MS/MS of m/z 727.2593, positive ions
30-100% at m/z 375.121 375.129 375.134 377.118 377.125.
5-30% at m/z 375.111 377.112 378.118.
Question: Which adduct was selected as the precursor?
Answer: [2M+Na]+
Question: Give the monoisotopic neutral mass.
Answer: 352.1354
Question: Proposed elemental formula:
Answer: C18H22ClFN2O2
Question: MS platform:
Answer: Bruker timsTOF Pro 2
Question: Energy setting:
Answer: 60 eV
Question: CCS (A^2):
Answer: 246.3
